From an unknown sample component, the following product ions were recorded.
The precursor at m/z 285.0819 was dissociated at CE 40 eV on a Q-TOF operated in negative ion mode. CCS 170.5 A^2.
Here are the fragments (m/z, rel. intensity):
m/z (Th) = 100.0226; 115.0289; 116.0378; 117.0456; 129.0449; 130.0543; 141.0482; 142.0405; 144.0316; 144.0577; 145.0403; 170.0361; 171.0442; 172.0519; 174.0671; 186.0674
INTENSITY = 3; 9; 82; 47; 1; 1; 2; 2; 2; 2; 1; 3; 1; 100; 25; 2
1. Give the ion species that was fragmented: [M-H]-
2. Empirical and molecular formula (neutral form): C14H14N4OS
3. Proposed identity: N-methyl-N-[(2-methyl-1,3-thiazol-5-yl)methyl]-1H-1,3-benzodiazole-5-carboxamide
4. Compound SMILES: Cc1ncc(CN(C)C(=O)c2ccc3[nH]cnc3c2)s1
